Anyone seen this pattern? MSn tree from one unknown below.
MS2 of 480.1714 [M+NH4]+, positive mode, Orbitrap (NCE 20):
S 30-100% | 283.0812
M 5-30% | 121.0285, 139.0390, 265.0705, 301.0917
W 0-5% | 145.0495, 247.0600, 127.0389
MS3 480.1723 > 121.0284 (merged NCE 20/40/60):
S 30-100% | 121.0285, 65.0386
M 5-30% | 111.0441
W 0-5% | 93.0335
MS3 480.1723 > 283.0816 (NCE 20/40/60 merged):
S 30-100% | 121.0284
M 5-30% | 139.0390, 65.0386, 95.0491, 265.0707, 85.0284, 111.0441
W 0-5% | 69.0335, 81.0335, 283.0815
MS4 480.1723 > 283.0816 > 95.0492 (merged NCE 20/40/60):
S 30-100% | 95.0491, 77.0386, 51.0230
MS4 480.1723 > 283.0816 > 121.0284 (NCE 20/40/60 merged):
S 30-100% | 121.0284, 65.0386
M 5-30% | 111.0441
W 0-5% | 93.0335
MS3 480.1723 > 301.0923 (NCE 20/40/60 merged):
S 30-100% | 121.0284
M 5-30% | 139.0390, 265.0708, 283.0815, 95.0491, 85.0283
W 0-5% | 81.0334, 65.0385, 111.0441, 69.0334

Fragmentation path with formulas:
C19H30NO13+ -(C12H25NO11)-> C7H5O2+
C19H30NO13+ -(C6H15NO6)-> C13H15O7+ -(C7H8O6)-> C6H7O+
C19H30NO13+ -(C6H15NO6)-> C13H15O7+ -(C6H10O5)-> C7H5O2+
C19H30NO13+ -(C6H13NO5)-> C13H17O8+
Formula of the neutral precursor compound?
C19H26O13
What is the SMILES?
O=C(OCC1OC(OC2(CO)OC(CO)C(O)C2O)C(O)C(O)C1O)c1ccc(O)cc1
